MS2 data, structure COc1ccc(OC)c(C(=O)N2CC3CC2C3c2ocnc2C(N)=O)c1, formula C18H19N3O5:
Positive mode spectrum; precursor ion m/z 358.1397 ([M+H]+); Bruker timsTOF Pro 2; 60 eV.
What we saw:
High (30-100%): [77.039 [C6H5+] 107.013 107.050 [C7H7O+] 122.037 150.032 165.056 [C9H9O3+]]
Mid (5-30%): [79.018 [C5H3O+] 79.055 [C6H7+] 92.027 94.042 109.066 [C7H9O+] 135.009]
Low (0-5%): [135.056 [C7H7N2O+]]
Ion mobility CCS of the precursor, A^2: 174.4
